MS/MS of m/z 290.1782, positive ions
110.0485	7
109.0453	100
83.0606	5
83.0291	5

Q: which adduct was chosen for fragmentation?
[M+H]+
Write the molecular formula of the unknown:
C15H20FN5
Interpreted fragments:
109.0453 C7H6F+
Marker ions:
109.0453 = fluorobenzyl
Double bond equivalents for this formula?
8
Which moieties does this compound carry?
tertiary amine; benzene ring; aryl fluoride
Structure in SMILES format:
CCCn1nnnc1CN(Cc1ccc(F)cc1)C1CC1
Give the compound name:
N-[(4-fluorophenyl)methyl]-N-[(1-propyl-1H-1,2,3,4-tetrazol-5-yl)methyl]cyclopropanamine
Instrument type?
Bruker timsTOF Pro 2
Energy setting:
40 eV
Collision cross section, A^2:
169.8
